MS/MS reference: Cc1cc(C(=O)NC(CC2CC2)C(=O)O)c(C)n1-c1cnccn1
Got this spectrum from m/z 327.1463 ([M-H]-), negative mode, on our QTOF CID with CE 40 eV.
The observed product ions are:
> 30 %: m/z 172.0877
5–30 %: m/z 79.0288	94.0407	131.0602	145.0773	157.0643	198.0662
≤ 5 %: m/z 118.0419	128.0724	130.0534	156.0577	162.1013	173.0659	187.0733
CCS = 214.1
